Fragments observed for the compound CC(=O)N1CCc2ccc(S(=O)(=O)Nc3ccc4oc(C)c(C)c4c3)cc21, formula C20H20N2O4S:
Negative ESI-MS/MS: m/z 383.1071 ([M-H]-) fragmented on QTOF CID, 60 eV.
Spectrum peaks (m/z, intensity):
#Product m/z	relative abundance	annotation
115.043	45	C8H5N-
116.050	28	C8H6N-
117.059	335	C8H7N-
132.045	32	C8H6NO-
134.061	37	C8H8NO-
145.052	23
159.068	52
160.077	999	C10H10NO-
180.012	36	C8H6NO2S-
181.021	49	C8H7NO2S-
273.103	24
275.120	280
277.137	25
312.070	34	C17H14NO3S-
339.081	93	C18H15N2O3S-
